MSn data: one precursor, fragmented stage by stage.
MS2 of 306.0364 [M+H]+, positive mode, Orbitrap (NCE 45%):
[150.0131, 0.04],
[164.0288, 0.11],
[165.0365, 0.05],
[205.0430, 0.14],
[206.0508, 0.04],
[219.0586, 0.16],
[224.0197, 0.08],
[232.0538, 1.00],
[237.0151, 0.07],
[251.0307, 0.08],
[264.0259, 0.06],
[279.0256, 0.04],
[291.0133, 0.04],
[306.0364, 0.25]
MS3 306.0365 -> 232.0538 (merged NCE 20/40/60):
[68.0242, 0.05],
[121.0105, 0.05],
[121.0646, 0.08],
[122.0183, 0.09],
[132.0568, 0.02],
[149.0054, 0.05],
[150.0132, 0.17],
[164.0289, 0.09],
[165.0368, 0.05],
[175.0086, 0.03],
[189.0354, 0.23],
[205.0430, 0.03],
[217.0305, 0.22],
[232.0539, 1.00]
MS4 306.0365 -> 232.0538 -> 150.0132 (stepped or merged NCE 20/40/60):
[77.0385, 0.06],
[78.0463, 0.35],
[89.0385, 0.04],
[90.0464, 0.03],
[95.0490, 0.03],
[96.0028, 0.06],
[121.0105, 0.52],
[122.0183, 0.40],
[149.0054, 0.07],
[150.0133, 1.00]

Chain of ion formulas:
C13H12N3O2S2+ -(C2H2OS)-> C11H10N3OS+
formula	C13H11N3O2S2
smiles	COc1ccc(-c2csc(N3C(=O)CNC3=S)n2)cc1
